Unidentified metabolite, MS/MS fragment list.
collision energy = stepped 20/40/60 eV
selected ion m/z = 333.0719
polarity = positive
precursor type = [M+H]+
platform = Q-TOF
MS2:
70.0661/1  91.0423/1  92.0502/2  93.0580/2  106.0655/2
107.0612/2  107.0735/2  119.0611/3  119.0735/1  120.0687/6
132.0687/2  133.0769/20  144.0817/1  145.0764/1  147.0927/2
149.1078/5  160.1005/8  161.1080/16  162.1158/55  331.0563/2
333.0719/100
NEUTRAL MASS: 332.0637
FORMULA: C15H17BrN4
NAME: 5-bromo-N-{[2-(pyrrolidin-1-yl)pyridin-4-yl]methyl}pyridin-2-amine
SMILES: Brc1ccc(NCc2ccnc(N3CCCC3)c2)nc1
